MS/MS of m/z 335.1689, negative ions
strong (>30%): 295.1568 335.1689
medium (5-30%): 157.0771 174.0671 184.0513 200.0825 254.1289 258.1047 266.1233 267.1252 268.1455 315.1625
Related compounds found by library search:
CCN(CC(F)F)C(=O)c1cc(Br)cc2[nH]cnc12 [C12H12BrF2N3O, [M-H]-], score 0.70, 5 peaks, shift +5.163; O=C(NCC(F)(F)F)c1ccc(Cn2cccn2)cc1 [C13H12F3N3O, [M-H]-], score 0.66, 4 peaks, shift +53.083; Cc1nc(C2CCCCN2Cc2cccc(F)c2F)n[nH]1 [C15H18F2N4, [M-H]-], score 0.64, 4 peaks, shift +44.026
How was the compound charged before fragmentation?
[M-H]-
What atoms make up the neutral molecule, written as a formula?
C17H22F2N4O
In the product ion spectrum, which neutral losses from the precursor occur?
FH (hydrogen fluoride) to 315.1625
What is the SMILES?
CCNCC1CCN(C(=O)c2cccc3[nH]c(C(F)F)nc23)CC1
MS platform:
Bruker timsTOF Pro 2
CE:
40 eV
CCS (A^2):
181.0
